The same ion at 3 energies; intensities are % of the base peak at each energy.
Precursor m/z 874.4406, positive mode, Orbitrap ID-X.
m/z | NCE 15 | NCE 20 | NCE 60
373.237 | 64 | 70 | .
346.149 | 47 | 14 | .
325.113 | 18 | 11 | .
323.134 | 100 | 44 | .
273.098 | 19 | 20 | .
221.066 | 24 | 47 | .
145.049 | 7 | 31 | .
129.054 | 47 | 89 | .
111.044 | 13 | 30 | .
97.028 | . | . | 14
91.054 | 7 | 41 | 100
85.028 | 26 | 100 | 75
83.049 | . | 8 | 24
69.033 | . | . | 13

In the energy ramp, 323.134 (C13H23O9+) starts as the base peak and 91.054 (C7H7+) ends as it.
- Which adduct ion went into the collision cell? [M+NH4]+
- Top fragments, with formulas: 373.237 C23H33O4+, 325.113 C12H21O10+, 323.134 C13H23O9+, 273.098 C12H17O7+, 221.066 C8H13O7+, 145.049 C6H9O4+, 129.054 C6H9O3+, 111.044 C6H7O2+
- Molecular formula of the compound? C42H64O18
- What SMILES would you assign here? C=C1C(C2=CC(=O)OC2)CCC2(O)C1CC1C2CCC2CC(OC3OC(C)C(OC4OC(COC5OC(CO)C(O)C(O)C5O)C(O)C(O)C4O)C(OC)C3O)CCC21C
